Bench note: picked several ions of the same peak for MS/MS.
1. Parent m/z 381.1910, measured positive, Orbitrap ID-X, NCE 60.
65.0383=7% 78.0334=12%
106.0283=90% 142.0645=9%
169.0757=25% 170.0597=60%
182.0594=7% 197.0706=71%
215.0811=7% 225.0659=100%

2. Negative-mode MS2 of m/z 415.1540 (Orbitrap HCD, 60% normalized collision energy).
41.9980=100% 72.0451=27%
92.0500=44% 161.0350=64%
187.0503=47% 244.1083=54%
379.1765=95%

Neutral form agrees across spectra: 380.1837 from 381.1910 as [M+H]+, 380.1846 from 415.1540 as [M+Cl]-.
formula: C21H24N4O3
fragments: from the [M+Cl]- precursor, 379.1765 C21H23N4O3-, 244.1083 C13H14N3O2-, 161.0350 C8H5N2O2-, 92.0500 C6H6N-, 41.9980 CNO-
smiles: CCC(=O)N1CCCN(C(=O)c2cccc(NC(=O)c3cccnc3)c2)CC1
